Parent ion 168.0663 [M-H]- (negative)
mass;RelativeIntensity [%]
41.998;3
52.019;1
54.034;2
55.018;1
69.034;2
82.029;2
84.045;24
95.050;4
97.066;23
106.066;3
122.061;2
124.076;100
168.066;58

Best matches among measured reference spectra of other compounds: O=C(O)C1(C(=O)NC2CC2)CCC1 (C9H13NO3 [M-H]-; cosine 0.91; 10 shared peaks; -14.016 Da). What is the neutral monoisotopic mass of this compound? 169.0739. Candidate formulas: C6H13F2NS (-0.6 ppm), C8H11NO3 (-1.9 ppm). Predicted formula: C8H11NO3. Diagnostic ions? 41.998 = cyanate. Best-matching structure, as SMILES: O=C(O)C1(C(=O)NC2CC2)CC1. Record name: 1-(cyclopropylcarbamoyl)cyclopropane-1-carboxylic acid. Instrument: Orbitrap ID-X. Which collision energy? NCE 20.
